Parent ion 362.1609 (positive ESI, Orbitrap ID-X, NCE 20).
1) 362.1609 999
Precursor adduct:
[M+H]+
Neutral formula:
C20H19N5O2
